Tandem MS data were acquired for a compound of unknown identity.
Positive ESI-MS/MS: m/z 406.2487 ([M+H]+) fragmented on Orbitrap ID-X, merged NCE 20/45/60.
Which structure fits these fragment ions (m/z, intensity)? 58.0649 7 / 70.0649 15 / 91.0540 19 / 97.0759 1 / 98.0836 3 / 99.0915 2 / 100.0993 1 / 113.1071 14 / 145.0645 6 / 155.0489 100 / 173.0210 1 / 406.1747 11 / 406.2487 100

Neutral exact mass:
405.2416
Which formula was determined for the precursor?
C25H32N3O2+
Interpreted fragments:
155.0489 C11H7O+, 91.0540 C7H7+, 70.0649 C4H8N+
Deduce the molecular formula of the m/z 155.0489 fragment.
C11H7O+
Name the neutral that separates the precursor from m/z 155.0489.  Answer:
C14H25N3O
Molecular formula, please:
C25H31N3O2
double_bond_equivalents:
12
Structural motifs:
amide, tertiary amine, benzene ring, piperidine, piperazine, alkyne
Putative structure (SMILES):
C(C#CCOC1CCN(C(=O)c2cccc3ccccc23)CC1)N1CCN(C)CC1
